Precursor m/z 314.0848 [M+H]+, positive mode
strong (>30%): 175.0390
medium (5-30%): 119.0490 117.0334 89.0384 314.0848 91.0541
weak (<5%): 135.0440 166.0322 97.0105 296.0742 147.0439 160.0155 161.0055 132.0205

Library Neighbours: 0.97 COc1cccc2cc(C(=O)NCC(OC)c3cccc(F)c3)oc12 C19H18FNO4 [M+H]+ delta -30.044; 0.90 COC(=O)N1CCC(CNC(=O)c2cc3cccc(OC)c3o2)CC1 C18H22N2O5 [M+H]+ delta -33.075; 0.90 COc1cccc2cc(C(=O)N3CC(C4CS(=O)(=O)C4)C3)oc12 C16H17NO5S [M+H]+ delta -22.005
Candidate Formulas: C17H15NO3S (+0.8 ppm), C9H16F5NO3S (+1.3 ppm), C12H18F3NOS2 (-2.1 ppm), C9H19N3O5S2 (+2.9 ppm), C18H8FN5 (+3.7 ppm); 27 CHNOPSFCl formulas within 5 ppm
Formula: C17H15NO3S
Precursor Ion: C17H16NO3S+
Fragments: 175.0390 C10H7O3+; 119.0490 C8H7O+; 117.0334 C8H5O+; 91.0541 C7H7+; 89.0384 C7H5+
Smiles: N(C(=O)c1cc2cccc(OC)c2o1)c1ccccc1SC
Instrument: Orbitrap ID-X
Collision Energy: stepped or merged NCE 20/30/60
